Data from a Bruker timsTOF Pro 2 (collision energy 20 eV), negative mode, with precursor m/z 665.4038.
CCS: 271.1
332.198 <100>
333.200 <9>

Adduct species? [2M-H]-
If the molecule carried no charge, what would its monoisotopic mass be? 333.2052
Formula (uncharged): C18H27N3O3
